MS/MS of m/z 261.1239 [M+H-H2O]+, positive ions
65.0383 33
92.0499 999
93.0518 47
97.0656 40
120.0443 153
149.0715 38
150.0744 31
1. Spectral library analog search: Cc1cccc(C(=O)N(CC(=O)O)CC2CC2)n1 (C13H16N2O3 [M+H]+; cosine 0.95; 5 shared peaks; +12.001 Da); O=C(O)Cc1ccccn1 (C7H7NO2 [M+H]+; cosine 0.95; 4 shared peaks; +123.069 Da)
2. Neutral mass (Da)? 278.1267
3. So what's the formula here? C14H18N2O4
4. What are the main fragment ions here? 149.0715 C8H9N2O+, 120.0443 C7H6NO+, 97.0656 C6H9O+, 92.0499 C6H6N+, 65.0383 C5H5+
5. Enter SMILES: Cc1cccc(C(=O)NCC2(C(=O)O)CCOCC2)n1
6. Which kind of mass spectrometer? Bruker timsTOF Pro 2
7. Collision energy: 40 eV
8. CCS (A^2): 158.6
